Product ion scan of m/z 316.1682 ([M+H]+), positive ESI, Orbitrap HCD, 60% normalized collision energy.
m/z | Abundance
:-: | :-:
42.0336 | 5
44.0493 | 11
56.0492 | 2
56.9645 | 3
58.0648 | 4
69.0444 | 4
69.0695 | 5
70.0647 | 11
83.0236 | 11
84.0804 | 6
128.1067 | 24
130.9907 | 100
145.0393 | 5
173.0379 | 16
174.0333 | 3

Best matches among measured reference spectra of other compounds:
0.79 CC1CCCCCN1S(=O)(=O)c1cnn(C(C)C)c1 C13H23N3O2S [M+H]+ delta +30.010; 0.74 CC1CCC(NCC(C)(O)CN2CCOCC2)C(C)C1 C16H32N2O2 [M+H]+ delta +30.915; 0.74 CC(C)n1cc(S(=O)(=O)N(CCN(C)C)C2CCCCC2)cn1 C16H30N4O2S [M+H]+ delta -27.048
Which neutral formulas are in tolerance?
C17H21F4N (-0.3 ppm), C14H25N3O3S (-2.3 ppm), C12H19F2N7O (-3.1 ppm); 16 CHNOPSFCl formulas within 5 ppm
Formula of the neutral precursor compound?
C14H25N3O3S
Proposed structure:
CC(C)C1CN(S(=O)(=O)c2cnn(C(C)C)c2)CCCO1
